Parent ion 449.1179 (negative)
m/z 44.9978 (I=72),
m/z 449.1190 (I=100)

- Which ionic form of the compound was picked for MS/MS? [M+Cl]-
- Candidate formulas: C20H28Cl2N2O3 (+1.9 ppm), C11H24ClFN10O2S (+1.9 ppm), C22H18F4N4 (+4.2 ppm); 86 CHNOPSFCl formulas within 5 ppm
- What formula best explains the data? C20H28Cl2N2O3
- Key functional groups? urea; benzene ring; aryl chloride
- Give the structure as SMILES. CC(C)(CNC(=O)N1CCOC2(CCOCC2)CC1)c1ccc(Cl)c(Cl)c1
- Which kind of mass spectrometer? Orbitrap ID-X
- Which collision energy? NCE 15/20/60 merged
